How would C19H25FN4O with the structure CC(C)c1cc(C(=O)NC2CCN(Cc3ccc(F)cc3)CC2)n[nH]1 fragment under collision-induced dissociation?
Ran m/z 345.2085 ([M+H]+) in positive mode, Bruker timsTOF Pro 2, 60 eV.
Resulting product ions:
mz, Intensity
83.0295, 11
109.0455, 100
137.0716, 6
Collision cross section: 187.6
